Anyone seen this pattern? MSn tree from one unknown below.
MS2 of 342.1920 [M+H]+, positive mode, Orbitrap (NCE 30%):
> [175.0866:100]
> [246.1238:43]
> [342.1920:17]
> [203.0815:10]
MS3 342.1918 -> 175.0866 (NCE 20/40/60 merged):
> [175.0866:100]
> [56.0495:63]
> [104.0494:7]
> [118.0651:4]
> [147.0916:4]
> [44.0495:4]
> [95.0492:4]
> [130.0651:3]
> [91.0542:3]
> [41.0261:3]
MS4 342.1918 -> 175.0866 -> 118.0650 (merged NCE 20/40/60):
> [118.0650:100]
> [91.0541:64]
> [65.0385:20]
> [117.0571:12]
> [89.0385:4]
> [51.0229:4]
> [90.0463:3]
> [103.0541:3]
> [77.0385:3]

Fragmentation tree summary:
C18H24N5O2+ -(C8H13N3O)-> C10H11N2O+ -(C2H3NO)-> C8H8N+
Best-fit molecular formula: C18H23N5O2. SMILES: Cc1cc(C)n(CCNC(=O)CN2CCN(c3ccccc3)C2=O)n1.
